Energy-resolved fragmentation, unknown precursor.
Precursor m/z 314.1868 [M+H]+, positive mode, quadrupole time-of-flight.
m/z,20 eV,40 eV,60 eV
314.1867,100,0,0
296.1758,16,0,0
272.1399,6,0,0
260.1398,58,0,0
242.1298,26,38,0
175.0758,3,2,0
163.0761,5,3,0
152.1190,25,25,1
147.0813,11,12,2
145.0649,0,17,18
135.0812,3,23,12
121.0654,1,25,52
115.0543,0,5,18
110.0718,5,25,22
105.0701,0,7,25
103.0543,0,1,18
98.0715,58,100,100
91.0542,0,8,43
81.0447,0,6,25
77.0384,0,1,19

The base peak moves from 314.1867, C18H24N3O2+, at the lowest energy to 98.0715, C4H8N3+, at the highest.
formula	C18H23N3O2
name	N-[1-(cyclopropylmethyl)-4-methyl-1H-pyrazol-5-yl]-3-(3-methoxyphenyl)propanamide
smiles	COc1cccc(CCC(=O)Nc2c(C)cnn2CC2CC2)c1
